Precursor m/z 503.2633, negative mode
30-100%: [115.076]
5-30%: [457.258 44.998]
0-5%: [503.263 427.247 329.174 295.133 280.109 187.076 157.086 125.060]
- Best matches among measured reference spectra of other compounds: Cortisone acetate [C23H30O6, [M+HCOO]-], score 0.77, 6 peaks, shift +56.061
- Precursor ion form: [M+HCOO]-
- So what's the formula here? C27H38O6
- Assign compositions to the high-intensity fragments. 457.258 C27H37O6-; 115.076 C6H11O2-; 44.998 CHO2-
- Losses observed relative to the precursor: CH2O2 (formic acid from the adduct) to 457.258
- Which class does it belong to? Steroids and steroid derivatives / Pregnane steroids
- Chemical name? prednisolone tebutate
- Identify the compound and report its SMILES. CC(C)(C)CC(=O)OCC(=O)C1(O)CCC2C3CCC4=CC(=O)C=CC4(C)C3C(O)CC21C
- Instrument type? Orbitrap ID-X
- Which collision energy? NCE 15/20/60 merged
